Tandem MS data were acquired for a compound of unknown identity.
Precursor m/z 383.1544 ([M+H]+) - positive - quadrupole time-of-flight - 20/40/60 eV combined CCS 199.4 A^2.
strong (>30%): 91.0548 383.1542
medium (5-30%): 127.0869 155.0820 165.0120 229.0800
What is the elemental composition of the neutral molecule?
C20H22N4O2S
Write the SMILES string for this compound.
N1CCN(C(=O)c2cc3c(C)nn(Cc4ccccc4)c3s2)C(C)(C)C1=O
Proposed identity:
4-{1-benzyl-3-methyl-1H-thieno[2,3-c]pyrazole-5-carbonyl}-3,3-dimethylpiperazin-2-one
